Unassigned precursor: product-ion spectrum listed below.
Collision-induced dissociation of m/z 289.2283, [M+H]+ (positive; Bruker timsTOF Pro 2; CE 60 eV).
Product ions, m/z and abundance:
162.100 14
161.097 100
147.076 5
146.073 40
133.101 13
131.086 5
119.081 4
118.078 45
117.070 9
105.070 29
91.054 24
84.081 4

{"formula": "C18H28N2O", "smiles": "CC(C)(C)c1ccc(C(=O)NCCCN2CCCC2)cc1"}
